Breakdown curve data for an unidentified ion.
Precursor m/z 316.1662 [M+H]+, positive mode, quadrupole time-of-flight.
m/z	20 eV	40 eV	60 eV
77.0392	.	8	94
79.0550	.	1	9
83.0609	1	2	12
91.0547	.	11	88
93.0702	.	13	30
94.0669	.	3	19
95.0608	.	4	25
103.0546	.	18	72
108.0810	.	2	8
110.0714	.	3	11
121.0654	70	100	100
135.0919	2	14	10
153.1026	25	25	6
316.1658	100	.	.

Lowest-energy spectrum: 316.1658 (C17H22N3O3+) on top. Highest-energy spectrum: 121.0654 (C8H9O+) on top.
Question: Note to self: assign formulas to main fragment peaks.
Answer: 153.1026 C8H13N2O+; 135.0919 C8H11N2+; 121.0654 C8H9O+; 103.0546 C8H7+; 95.0608 C5H7N2+; 94.0669 C6H8N+; 93.0702 C7H9+; 91.0547 C7H7+
Question: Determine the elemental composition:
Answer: C17H21N3O3
Question: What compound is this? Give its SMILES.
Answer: Cn1cc(C2OCCC2C(=O)NC2CCCc3occc32)cn1
Question: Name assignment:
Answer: (2S,3S)-2-(1-methyl-1H-pyrazol-4-yl)-N-(4,5,6,7-tetrahydro-1-benzofuran-4-yl)oxolane-3-carboxamide
